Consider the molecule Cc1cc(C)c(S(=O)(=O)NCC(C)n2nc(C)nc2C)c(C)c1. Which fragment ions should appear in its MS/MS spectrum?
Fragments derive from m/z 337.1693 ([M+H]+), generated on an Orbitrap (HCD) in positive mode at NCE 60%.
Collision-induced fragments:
strong (above 30% of base peak): m/z 119.085 / 98.071
medium (5-30%): m/z 91.054 / 137.096 / 147.091 / 117.070
weak (below 5%): m/z 57.045
